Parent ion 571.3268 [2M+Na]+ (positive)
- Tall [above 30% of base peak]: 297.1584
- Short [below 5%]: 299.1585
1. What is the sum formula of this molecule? C16H22N2O2
2. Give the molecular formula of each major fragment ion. 297.1584 C16H22N2NaO2+
3. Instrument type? Bruker timsTOF Pro 2
4. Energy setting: 20 eV
5. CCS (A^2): 249.0
